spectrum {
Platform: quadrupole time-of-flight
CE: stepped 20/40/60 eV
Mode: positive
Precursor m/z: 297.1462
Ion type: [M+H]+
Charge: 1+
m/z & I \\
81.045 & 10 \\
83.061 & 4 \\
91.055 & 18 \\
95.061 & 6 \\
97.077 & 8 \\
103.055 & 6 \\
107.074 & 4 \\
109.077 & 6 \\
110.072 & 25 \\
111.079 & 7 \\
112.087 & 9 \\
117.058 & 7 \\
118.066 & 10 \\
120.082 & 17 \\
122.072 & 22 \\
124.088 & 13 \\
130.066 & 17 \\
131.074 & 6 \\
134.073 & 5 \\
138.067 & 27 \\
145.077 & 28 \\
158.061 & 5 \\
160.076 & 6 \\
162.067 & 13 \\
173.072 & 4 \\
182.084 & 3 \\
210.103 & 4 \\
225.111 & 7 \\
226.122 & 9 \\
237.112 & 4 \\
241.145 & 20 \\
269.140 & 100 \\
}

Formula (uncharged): C15H16N6O. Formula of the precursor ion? C15H17N6O+. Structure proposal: Cc1cccc(-n2cc(C(=O)Nc3cc(C)nn3C)nn2)c1. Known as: N-(1,3-dimethyl-1H-pyrazol-5-yl)-1-(3-methylphenyl)-1H-1,2,3-triazole-4-carboxamide.
